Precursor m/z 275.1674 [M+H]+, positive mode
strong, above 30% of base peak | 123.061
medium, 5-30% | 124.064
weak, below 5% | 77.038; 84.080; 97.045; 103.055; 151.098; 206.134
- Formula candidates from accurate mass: C14H26O3S (-0.5 ppm), C15H19FN4 (+2.7 ppm), C10H22N6OS (+9.3 ppm), C12H23FN4S (-9.6 ppm); 8 CHNOPSFCl formulas within 10 ppm
- Best-fit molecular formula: C15H19FN4
- For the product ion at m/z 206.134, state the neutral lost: C2H3N3
- Inferred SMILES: Cc1cc(CN2CCCCC2c2nnc[nH]2)ccc1F
- Which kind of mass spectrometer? Bruker timsTOF Pro 2
- Energy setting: 40 eV
- CCS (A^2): 164.3
